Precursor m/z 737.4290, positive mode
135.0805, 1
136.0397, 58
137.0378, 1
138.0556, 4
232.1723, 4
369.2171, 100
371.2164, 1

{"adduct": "[2M+H]+", "formula": "C22H28N2O3", "smiles": "CCOc1ccc(CCC2CCN(C(=O)c3ccc(=O)n(C)c3)CC2)cc1", "instrument": "Bruker timsTOF Pro 2", "collision_energy": "60 eV", "ccs": "289.7"}
